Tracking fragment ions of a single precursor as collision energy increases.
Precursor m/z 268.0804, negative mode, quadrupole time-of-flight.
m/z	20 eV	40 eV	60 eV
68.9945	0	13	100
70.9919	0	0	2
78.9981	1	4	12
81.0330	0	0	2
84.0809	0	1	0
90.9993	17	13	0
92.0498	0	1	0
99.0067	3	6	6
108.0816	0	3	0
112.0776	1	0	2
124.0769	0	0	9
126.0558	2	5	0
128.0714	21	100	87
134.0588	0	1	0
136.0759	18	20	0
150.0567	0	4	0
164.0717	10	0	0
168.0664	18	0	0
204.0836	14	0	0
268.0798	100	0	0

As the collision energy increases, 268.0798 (C10H13F3NO4-) gives way to 68.9945 (CF3-) as the dominant ion.
Which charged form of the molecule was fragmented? [M-H]-. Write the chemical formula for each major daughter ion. 204.0836 C9H12F2NO2-, 168.0664 C8H10NO3-, 164.0717 C9H10NO2-, 136.0759 C8H10NO-, 128.0714 C6H10NO2-, 68.9945 CF3-. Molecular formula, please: C10H14F3NO4. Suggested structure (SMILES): O=C(O)C1CCCCN1C(=O)COCC(F)(F)F.
